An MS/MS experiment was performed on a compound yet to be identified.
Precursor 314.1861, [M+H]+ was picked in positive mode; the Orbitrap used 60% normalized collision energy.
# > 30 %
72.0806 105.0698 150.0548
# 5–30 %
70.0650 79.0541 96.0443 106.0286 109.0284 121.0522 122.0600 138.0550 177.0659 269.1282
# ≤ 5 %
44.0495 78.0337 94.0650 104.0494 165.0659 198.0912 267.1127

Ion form [M+H]+; neutral M computed as 314.1861 - 1.0073 = 313.1788.
My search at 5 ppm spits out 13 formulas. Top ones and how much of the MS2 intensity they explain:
C18H23N3O2 -0.6 ppm, 99%
C13H24ClN7 +2.1 ppm, 45%
C11H23N9S -2.8 ppm, 46%
C11H20FN9O +4.3 ppm, 59%
C15H24FN3O3 -4.3 ppm, 88%
Formula C18H23N3O2 matches the most product ion signal (-0.6 ppm, 9 rings plus double bonds).
Peak-by-peak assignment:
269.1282 C16H17N2O2+, loss of dimethylamine or ethylamine (C2H7N)
150.0548 C8H8NO2+, loss of C10H16N2
122.0600 C7H8NO+, loss of C11H16N2O
105.0698 C8H9+, loss of C10H15N3O2
72.0806 C4H10N+, loss of C14H14N2O2
Bond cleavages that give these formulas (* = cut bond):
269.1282 *CCn1cc(C(=O)NCc2cccc(C)c2)ccc1=O
150.0548 *CCn1cc(C(*)=O)ccc1=O
122.0600 *CCn1cc(*)ccc1=O
105.0698 *Cc1cccc(C)c1
So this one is 1-[2-(DIMETHYLAMINO)ETHYL]-N-[(3-METHYLPHENYL)METHYL]-6-OXO-1,6-DIHYDROPYRIDINE-3-CARBOXAMIDE, C18H23N3O2, with SMILES Cc1cccc(CNC(=O)c2ccc(=O)n(CCN(C)C)c2)c1.
